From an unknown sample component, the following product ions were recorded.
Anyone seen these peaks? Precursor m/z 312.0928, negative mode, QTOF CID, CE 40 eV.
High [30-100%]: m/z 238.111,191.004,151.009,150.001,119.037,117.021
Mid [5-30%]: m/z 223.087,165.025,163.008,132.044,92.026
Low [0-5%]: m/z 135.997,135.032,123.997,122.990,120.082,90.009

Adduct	[M-H]-
Formula	C15H15N5OS
Groups	amide; thioether; benzene ring; imidazole; pyrimidine
Smiles	CCc1cccc(NC(=O)CSc2ncnc3nc[nH]c23)c1
